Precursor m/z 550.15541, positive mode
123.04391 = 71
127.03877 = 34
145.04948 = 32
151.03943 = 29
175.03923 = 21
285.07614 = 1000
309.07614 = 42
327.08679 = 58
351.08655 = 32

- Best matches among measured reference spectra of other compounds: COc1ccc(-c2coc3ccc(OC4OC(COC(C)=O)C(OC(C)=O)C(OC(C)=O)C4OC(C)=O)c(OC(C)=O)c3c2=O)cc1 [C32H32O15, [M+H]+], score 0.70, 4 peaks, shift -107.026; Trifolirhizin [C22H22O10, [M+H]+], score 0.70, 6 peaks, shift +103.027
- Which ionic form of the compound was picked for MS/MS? [M+NH4]+
- What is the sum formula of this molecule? C25H24O13
- The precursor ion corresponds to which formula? C25H28NO13+
- Determine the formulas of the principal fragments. 351.08655 C20H15O6+, 327.08679 C18H15O6+, 309.07614 C18H13O5+, 285.07614 C16H13O5+, 145.04948 C6H9O4+, 127.03877 C6H7O3+, 123.04391 C7H7O2+
- Candidate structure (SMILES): C1(O)C(Oc2ccc3c(c2)OCC2c4cc5c(cc4OC32)OCO5)OC(COC(=O)CC(=O)O)C(O)C1O
- What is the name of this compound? (-)-Maackiain-3-O-glucosyl-6''-O-malonate
- What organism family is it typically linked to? Fabaceae
- Instrument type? Orbitrap ID-X
- Which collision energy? NCE 20%
